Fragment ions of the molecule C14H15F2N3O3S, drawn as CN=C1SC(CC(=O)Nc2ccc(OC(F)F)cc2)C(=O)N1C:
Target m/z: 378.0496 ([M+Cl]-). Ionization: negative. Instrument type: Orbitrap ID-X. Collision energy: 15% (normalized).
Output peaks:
<peak mz="342.074" i="999"/>
<peak mz="103.034" i="276"/>
<peak mz="272.021" i="145"/>
<peak mz="378.051" i="23"/>
